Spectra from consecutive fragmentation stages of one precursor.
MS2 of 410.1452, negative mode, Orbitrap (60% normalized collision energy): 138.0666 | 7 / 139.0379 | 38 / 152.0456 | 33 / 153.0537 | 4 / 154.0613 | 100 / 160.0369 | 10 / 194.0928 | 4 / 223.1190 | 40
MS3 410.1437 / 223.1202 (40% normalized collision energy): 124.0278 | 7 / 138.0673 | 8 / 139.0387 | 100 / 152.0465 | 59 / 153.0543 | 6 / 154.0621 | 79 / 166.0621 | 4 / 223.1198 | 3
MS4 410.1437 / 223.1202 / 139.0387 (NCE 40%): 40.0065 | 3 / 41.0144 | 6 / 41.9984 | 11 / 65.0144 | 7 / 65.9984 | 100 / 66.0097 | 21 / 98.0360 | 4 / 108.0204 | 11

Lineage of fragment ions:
C18H19F3N5O3-, minus C8H4F3NO gives C10H15N4O2-, minus C5H10N gives C5H5N3O2-
Ion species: [M-H]-
Elemental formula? C18H20F3N5O3
Which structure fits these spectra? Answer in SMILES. COc1cc(N2CCN(C(=O)Nc3cccc(C(F)(F)F)c3)CC2)nc(OC)n1
